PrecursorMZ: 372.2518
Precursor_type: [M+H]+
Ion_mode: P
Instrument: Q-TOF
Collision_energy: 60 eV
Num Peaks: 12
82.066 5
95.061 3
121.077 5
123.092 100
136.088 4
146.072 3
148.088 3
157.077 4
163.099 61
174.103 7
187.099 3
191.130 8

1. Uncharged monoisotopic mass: 371.2434
2. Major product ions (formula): 191.130 C10H15N4+, 163.099 C8H11N4+, 123.092 C7H11N2+
3. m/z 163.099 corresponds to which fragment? C8H11N4+
4. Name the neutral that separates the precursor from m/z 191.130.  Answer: C9H15N3O
5. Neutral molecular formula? C19H29N7O
6. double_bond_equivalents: 9
7. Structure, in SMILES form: C1CC(NC(C)c2cc(C)n(C)n2)CN1c1nc(C(=O)NC)nc(C)c1C
